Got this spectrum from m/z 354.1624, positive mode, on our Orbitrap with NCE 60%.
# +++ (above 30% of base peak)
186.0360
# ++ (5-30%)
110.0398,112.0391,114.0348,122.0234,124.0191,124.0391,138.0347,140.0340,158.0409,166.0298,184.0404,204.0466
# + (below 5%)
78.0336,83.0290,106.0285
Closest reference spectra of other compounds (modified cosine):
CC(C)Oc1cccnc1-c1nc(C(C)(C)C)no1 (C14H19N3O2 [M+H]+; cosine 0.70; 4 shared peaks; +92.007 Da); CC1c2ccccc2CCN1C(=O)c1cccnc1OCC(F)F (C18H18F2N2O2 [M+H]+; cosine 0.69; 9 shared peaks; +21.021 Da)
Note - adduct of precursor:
[M+H]+
MONOISOTOPIC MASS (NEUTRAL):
353.1551
Which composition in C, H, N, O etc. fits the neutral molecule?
C17H21F2N3O3
Peak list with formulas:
186.0360 C8H6F2NO2+; 166.0298 C8H5FNO2+; 158.0409 C7H6F2NO+; 138.0347 C7H5FNO+; 124.0391 C6H6NO2+; 122.0234 C6H4NO2+; 110.0398 C6H5FN+; 78.0336 C5H4N+
Substructures:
amide, pyridine, piperidine
Can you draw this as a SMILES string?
O=C(NC1CC1)C1CCCN(C(=O)c2cccnc2OCC(F)F)C1
